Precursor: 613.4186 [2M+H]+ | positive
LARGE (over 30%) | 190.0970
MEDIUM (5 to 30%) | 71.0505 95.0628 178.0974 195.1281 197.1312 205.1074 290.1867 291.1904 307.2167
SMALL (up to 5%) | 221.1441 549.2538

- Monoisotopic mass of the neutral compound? 306.2056
- Neutral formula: C16H26N4O2
- Main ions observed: 290.1867 C16H24N3O2+, 190.0970 C10H12N3O+, 178.0974 C9H12N3O+
- Connectivity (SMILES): CC(C)OC1CC(NC2CCC(=O)NC2c2ccnn2C)C1
- Which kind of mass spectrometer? Bruker timsTOF Pro 2
- CE: 40 eV
- Collision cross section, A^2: 265.3
